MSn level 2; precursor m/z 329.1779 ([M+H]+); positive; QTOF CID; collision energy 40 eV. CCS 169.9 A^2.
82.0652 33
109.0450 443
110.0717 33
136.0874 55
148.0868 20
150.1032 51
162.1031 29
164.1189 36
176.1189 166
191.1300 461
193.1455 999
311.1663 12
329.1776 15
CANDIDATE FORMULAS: C20H25ClN2 (0.0 ppm), C18H21FN4O (+2.1 ppm), C16H26FN2O2P (-3.0 ppm), C13H30ClN2O3P (+7.2 ppm), C13H24N6O2S (+7.6 ppm); 39 CHNOPSFCl formulas within 10 ppm
FORMULA: C18H21FN4O
SMILES: O=C(Cc1ccccc1F)N1CCC(c2n[nH]c(C3CC3)n2)CC1
